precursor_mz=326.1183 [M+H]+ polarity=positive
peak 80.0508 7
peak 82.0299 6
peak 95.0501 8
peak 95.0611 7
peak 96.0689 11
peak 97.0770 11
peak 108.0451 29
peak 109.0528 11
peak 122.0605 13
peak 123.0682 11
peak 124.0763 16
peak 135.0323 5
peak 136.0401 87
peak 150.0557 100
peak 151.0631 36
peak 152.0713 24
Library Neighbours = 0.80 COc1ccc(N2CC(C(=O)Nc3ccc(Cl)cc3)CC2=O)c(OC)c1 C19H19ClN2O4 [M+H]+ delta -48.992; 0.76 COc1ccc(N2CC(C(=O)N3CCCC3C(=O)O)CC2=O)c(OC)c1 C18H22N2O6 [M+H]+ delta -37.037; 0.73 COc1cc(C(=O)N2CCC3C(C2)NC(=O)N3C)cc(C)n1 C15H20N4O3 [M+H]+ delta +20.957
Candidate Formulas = C11H17F6NO3 (-0.7 ppm), C14H19N3O4S (+4.3 ppm), C10H21FN5O2PS (-8.4 ppm); 54 CHNOPSFCl formulas within 10 ppm
Formula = C14H19N3O4S
Fragments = 152.0713 C8H10NO2+, 151.0631 C8H9NO2+, 150.0557 C8H8NO2+, 124.0763 C7H10NO+, 123.0682 C7H9NO+, 122.0605 C7H8NO+, 97.0770 C5H9N2+, 96.0689 C5H8N2+
Smiles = COc1ccc(N(C)S(=O)(=O)c2c(C)n[nH]c2C)c(OC)c1
Instrument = Bruker timsTOF Pro 2
Collision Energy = 60 eV
Ccs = 171.9
